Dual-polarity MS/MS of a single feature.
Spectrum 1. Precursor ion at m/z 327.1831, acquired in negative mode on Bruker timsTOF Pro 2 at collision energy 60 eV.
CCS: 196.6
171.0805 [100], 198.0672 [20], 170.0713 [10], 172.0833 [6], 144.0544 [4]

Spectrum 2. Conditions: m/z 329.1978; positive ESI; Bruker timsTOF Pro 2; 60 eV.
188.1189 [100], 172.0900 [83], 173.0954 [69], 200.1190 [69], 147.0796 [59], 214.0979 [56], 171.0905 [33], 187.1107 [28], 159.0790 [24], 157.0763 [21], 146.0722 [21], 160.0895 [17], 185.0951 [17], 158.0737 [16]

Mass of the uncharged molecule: 328.1904 from 327.1831 as [M-H]-, 328.1905 from 329.1978 as [M+H]+.
Formula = C18H24N4O2
Fragments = from the [M-H]- precursor, 198.0672 C11H8N3O-; 170.0713 C10H8N3-
Smiles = Cn1c(C2CC2)nc2cc(NC(=O)CNC(=O)C(C)(C)C)ccc21
